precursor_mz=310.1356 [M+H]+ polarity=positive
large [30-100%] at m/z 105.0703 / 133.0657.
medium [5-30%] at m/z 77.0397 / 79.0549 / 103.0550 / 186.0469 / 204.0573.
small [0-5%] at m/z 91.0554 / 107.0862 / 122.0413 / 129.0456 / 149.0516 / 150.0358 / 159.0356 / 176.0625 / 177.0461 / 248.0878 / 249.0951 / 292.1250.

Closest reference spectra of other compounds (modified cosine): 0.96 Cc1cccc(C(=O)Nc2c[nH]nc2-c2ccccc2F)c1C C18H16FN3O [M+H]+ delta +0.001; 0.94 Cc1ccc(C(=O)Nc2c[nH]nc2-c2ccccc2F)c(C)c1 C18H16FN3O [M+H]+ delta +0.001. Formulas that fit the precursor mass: C9H19N5O7 (-0.4 ppm), C18H16FN3O (+1.9 ppm), C11H24N3O3PS (+2.3 ppm); 33 CHNOPSFCl formulas within 10 ppm. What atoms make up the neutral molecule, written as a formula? C18H16FN3O. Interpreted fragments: 186.0469 C10H5FN3+; 133.0657 C9H9O+; 105.0703 C8H9+. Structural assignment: Cc1cc(C)cc(C(=O)Nc2c[nH]nc2-c2ccccc2F)c1. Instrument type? Bruker timsTOF Pro 2. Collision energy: 40 eV. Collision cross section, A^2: 178.7.
